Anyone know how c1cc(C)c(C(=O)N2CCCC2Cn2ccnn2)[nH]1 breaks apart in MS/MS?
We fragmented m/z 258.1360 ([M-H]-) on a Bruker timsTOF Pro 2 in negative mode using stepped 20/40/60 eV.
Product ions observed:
INTENSE, >30%: 258.1365 [C13H16N5O-], 189.1033 [C11H13N2O-], 68.0265 [C2H2N3-]
MODERATE, 5-30%: 123.0559 [C6H7N2O-]
FAINT, <5%: 123.0926 [C7H11N2-], 105.0458 [C6H5N2-], 80.0507 [C5H6N-]
